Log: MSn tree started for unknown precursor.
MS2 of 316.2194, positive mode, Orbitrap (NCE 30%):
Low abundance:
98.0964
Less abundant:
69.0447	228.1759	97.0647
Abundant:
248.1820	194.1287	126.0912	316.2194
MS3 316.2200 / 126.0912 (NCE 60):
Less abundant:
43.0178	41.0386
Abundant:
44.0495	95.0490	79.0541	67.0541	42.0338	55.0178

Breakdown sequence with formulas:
C16H28F2N3O+, minus C9H16F2N2 gives C7H12NO+
Adduct: [M+H]+
Formula: C16H27F2N3O
Smiles: FC(F)(CC)C(C)(C)CNC1CC(Cn2ccnc2)CC1O
